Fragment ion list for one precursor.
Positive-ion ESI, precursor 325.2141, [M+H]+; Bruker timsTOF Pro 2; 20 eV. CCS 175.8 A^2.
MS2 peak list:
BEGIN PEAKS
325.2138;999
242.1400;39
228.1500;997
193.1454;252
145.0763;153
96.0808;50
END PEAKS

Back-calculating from [M+H]+, 325.2141 - 1.0073 yields a neutral mass of 324.2068 Da.
Neutral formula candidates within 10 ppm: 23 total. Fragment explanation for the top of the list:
C18H24N6 +1.8 ppm, 100%
C10H28N8O2S +3.8 ppm, 73%
C11H29N6O3P +9.1 ppm, 70%
best_formula=C18H24N6 ppm_error=+1.8 rdbe=10
The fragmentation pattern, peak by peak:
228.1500 C14H18N3+, loss of C4H7N3
193.1454 C10H17N4+, loss of C8H8N2
145.0763 C9H9N2+, loss of C9H16N4
96.0808 C6H10N+, loss of C12H15N5
Q: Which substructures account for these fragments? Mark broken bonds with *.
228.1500 *CC1CCCN1Cc1nc2ccccc2n1C
193.1454 *CN1CCCC1Cn1nc(C)nc1C
145.0763 *Cc1nc2ccccc2n1C
96.0808 *CC1CCCN1C*
What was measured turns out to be c1(C)nc(C)nn1CC1CCCN1Cc1nc2ccccc2n1C, i.e. C18H24N6.
